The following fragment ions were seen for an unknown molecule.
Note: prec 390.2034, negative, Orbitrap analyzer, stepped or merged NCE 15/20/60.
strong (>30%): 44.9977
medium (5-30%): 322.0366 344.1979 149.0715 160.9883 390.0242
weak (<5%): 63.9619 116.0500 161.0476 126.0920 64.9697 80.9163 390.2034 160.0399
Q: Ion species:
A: [M+HCOO]-
Q: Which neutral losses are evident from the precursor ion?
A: CH2O2 (formic acid from the adduct) to 344.1979
Q: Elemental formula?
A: C19H27N3O3
Q: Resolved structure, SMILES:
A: Cc1cnc2c(c1)N(C(=O)CC(C)NC(=O)C1CCCCC1)CCO2
